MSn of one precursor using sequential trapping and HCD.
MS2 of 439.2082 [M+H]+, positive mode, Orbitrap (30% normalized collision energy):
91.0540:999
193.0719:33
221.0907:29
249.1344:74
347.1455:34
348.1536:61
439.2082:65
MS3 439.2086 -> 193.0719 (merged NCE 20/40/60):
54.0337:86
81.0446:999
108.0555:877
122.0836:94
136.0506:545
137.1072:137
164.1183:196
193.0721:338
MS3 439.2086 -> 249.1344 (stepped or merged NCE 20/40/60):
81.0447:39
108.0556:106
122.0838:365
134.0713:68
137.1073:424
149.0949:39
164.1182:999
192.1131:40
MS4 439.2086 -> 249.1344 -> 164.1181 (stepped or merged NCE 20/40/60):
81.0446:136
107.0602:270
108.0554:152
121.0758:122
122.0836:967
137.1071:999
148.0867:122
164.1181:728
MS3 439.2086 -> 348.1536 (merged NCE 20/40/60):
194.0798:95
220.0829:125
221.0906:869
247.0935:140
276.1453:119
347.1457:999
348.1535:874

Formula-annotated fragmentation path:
C22H27N6O4+ -(C14H18N2O2)-> C8H9N4O2+
C22H27N6O4+ -(C7H7)-> C15H20N6O4+
Question: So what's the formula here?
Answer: C22H26N6O4
Question: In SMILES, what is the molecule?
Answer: Cn1c(=O)c2c(nc3n2CC(C(C)(C)C)=NN3CC(=O)OCc2ccccc2)n(C)c1=O
